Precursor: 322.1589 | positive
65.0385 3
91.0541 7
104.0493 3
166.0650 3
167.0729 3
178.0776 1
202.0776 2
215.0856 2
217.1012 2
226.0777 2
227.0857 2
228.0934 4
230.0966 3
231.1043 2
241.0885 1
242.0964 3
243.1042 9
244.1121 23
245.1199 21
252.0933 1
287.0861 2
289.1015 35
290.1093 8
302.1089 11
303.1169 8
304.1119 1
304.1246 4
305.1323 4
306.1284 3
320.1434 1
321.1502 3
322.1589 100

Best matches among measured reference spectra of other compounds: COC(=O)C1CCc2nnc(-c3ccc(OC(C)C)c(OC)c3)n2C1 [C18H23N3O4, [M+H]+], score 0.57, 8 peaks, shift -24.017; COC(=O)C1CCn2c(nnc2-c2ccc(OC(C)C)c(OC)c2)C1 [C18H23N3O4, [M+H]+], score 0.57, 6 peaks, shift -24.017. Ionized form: [M+H]+. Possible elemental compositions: C24H19N (-0.4 ppm), C9H23N9S2 (-0.5 ppm), C11H24ClN7S (+4.3 ppm); 16 CHNOPSFCl formulas within 5 ppm. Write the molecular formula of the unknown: C24H19N. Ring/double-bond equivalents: 16. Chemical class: Benzene and substituted derivatives. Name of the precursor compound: 2,4,6-Triphenylaniline. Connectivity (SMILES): Nc1c(-c2ccccc2)cc(-c2ccccc2)cc1-c1ccccc1. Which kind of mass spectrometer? Orbitrap ID-X, MSn scans merged into one pseudo-MS2. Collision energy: NCE 20/40/60 merged.
